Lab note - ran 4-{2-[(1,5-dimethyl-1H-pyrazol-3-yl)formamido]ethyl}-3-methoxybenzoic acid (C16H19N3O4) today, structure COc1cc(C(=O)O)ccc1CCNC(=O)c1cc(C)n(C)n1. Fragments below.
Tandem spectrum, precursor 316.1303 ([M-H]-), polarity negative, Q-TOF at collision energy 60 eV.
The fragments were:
mz=106.043 int=100
mz=95.062 int=93
mz=138.069 int=19
mz=119.051 int=18
mz=93.046 int=12
Collision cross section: 182.2
